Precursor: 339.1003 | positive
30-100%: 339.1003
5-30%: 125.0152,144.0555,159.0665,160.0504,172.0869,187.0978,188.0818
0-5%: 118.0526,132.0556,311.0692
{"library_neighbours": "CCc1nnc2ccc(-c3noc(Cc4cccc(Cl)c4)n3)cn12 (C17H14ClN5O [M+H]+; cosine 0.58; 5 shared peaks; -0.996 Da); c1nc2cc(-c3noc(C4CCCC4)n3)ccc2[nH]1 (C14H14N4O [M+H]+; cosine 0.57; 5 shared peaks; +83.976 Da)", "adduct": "[M+H]+", "formula": "C18H15ClN4O", "fragments": "311.0692 C16H12ClN4O+; 187.0978 C10H11N4+; 159.0665 C8H7N4+; 125.0152 C7H6Cl+", "smiles": "CCn1cnc2ccc(-c3noc(Cc4ccc(Cl)cc4)n3)cc21", "name": "6-{5-[(4-CHLOROPHENYL)METHYL]-1,2,4-OXADIAZOL-3-YL}-1-ETHYL-1H-1,3-BENZODIAZOLE", "instrument": "Orbitrap ID-X", "collision_energy": "stepped or merged NCE 15/20/60"}
